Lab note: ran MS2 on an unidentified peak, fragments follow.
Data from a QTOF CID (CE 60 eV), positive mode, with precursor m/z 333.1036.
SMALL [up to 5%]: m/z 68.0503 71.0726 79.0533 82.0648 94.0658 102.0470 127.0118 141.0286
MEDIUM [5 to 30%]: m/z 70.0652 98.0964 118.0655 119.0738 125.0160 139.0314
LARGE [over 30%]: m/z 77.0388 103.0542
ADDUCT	[M+H]+
FORMULA	C14H21ClN2O3S
SMILES	CC1CN(S(=O)(=O)NCCc2cccc(Cl)c2)CC(C)O1
